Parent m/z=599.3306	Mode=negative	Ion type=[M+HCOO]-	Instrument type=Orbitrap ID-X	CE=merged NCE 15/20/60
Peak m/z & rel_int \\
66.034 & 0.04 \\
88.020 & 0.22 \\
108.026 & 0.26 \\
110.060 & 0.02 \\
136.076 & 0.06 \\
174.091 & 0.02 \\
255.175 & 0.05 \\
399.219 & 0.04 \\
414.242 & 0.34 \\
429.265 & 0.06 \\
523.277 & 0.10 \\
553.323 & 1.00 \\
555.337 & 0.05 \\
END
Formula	C33H44F2N2O3
Smiles	CC1(C)CCC2(NC(=O)C(C)(F)F)CCC3(C)C(C(=O)C=C4C5(C)C=C(C#N)C(=O)C(C)(C)C5CCC43C)C2C1
Name	Omaveloxolone
